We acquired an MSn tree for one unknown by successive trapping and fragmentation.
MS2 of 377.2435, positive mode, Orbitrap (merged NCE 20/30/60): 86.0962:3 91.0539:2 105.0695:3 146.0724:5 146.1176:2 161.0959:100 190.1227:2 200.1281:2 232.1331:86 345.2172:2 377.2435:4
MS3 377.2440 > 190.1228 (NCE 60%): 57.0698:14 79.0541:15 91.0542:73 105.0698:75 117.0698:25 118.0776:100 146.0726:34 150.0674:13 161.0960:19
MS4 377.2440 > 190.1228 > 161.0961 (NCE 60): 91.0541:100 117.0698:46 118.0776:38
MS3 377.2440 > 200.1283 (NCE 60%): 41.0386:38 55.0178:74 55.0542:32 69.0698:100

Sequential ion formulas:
C21H33N2O4+ -(C9H17NO3)-> C12H16NO+ -(CH3N)-> C11H13O+
C21H33N2O4+ -(C11H15NO)-> C10H18NO3+
What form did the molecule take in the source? [M+H]+. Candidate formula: C21H32N2O4. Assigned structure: COC(=O)C(CC(C)C)NC(=O)CCNC(=O)c1ccc(C(C)(C)C)cc1.
